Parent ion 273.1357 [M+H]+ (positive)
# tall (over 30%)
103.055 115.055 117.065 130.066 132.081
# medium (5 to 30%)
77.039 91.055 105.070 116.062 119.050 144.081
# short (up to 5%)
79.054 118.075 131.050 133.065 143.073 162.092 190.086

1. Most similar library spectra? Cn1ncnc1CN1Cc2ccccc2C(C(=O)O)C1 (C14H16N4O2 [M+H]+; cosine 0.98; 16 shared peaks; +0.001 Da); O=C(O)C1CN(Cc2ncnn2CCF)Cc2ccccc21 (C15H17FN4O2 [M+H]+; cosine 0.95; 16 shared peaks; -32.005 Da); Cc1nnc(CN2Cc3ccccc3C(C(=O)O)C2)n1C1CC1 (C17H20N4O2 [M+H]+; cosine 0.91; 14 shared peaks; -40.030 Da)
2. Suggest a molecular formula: C14H16N4O2
3. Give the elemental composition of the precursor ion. C14H17N4O2+
4. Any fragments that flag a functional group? 91.055 = benzyl/tropylium; 77.039 = phenyl
5. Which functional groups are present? carboxylic acid; tertiary amine; benzene ring
6. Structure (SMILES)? Cn1cnnc1CN1Cc2ccccc2C(C(=O)O)C1
7. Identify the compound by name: 2-[(4-methyl-4H-1,2,4-triazol-3-yl)methyl]-1,2,3,4-tetrahydroisoquinoline-4-carboxylic acid
8. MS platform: Bruker timsTOF Pro 2
9. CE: 60 eV
10. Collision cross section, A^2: 159.7
